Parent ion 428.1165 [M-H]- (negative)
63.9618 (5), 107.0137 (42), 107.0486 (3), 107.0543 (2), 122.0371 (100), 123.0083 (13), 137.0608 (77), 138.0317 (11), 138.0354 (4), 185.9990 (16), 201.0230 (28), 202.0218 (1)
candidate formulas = C22H23NO6S (-1.9 ppm), C13H25FN5O6PS (-2.2 ppm), C13H22F6N3O4P (-3.3 ppm), C15H25F2N3O5S2 (+7.9 ppm); 215 CHNOPSFCl formulas within 10 ppm
formula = C22H23NO6S
smiles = CCOC(=O)C(NS(=O)(=O)c1ccc(OC)c(OC)c1)c1cccc2ccccc12
instrument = Bruker timsTOF Pro 2
collision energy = 60 eV
ccs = 201.0
